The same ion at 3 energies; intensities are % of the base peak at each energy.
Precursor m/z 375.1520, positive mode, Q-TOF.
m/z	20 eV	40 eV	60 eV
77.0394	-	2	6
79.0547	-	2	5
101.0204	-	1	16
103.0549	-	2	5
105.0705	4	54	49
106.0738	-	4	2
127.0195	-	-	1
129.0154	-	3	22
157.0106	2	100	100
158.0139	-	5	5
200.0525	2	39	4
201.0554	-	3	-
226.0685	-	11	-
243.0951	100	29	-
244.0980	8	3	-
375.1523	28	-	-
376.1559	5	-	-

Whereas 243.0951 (C11H13F2N2O2+) is the most intense fragment under gentle conditions, 157.0106 (C7H3F2O2+) prevails under harsh ones.
Question: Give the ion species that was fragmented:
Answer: [M+H]+
Question: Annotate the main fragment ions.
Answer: 243.0951 C11H13F2N2O2+, 226.0685 C11H10F2NO2+, 200.0525 C9H8F2NO2+, 157.0106 C7H3F2O2+, 129.0154 C6H3F2O+, 101.0204 C5H3F2+
Question: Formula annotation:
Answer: C20H20F2N2O3
Question: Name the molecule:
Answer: 1-[4-(2,6-difluoro-3-hydroxybenzoyl)piperazin-1-yl]-2-(4-methylphenyl)ethan-1-one
Question: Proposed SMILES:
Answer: Cc1ccc(CC(=O)N2CCN(C(=O)c3c(F)ccc(O)c3F)CC2)cc1
